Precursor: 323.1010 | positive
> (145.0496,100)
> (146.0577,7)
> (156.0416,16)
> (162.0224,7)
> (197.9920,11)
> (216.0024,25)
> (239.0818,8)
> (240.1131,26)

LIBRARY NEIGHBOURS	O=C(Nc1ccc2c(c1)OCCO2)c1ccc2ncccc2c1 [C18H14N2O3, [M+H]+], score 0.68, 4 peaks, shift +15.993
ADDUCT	[M+Na]+
CANDIDATE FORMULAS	C9H22ClN4O3P (-0.1 ppm), C8H18ClFN6O3 (+1.6 ppm), C16H16N2O4 (+2.6 ppm); 19 CHNOPSFCl formulas within 5 ppm
FORMULA	C16H16N2O4
FRAGMENTS	239.0818 C14H11N2O2+, 156.0416 C8H7NNaO+, 146.0577 C7H9NNaO+
RDBE	10
SMILES	COc1ccc(C=NOC(=O)Nc2ccccc2OC)cc1
INSTRUMENT	Orbitrap ID-X
COLLISION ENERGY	20% (normalized)
